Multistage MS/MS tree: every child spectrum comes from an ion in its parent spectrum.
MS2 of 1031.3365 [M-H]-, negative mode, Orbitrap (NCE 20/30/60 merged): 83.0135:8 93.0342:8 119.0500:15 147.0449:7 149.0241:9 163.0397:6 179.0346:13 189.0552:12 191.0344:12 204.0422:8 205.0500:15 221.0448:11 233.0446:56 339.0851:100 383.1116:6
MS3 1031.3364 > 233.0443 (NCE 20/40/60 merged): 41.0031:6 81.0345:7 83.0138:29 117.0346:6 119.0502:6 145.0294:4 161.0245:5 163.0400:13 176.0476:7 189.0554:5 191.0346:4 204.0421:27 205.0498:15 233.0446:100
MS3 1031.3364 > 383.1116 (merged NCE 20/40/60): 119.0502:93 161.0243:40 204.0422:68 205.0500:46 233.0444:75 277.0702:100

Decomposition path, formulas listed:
C49H59O24- -(C28H40O17)-> C21H19O7-
Question: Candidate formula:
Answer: C49H60O24
Question: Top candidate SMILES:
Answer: CC(=O)OC1C(C)OC(OC2C(C)OC(OC3C(C)OC(c4c(O)cc(OC5OC(CO)C(O)C5O)c(C(=O)CCc5ccc(O)cc5)c4O)C(O)C3O)C(O)C2OC(=O)C=Cc2ccc(O)cc2)C(O)C1O
